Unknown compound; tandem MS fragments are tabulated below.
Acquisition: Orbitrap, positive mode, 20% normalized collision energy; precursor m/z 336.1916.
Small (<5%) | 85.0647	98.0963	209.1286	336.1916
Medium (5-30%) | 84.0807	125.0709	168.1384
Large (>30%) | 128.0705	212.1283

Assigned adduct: [M+H]+. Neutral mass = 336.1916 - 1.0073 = 335.1843 Da.
Mass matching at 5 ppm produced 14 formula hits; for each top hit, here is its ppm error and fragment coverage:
C17H25N3O4 -0.5 ppm, 100%
C11H26N7O3P +2.5 ppm, 100%
C10H25N9O2S -2.6 ppm, 100%
Coverage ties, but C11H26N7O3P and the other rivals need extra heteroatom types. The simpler C17H25N3O4 is right (-0.5 ppm; RDBE 7).
Sub-formulas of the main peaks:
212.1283 C11H18NO3+, loss of C6H8N2O
168.1384 C10H18NO+, loss of C7H8N2O3
128.0705 C6H10NO2+, loss of C11H16N2O2
125.0709 C6H9N2O+, loss of C11H17NO3
85.0647 C5H9O+, loss of C12H17N3O3
84.0807 C5H10N+, loss of C12H16N2O4; tetrahydropyridinium (piperidine type)
Solution: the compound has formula C17H25N3O4 and SMILES Cc1cc(OC2CCCN(C(=O)OC3CCOCC3)C2)nc(C)n1.
